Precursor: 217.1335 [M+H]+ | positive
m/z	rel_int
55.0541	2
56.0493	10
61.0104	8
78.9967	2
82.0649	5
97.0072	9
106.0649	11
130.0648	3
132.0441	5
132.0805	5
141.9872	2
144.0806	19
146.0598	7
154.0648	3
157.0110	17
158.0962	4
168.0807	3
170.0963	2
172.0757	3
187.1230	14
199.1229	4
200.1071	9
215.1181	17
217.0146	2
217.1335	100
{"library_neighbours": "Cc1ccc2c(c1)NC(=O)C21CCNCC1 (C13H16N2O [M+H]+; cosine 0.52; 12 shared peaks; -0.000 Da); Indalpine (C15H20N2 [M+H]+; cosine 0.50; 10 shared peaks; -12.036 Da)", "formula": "C13H16N2O", "smiles": "O=C1Nc2ccccc2CC12CCNCC2", "instrument": "Orbitrap ID-X", "collision_energy": "NCE 20/45/60 merged"}
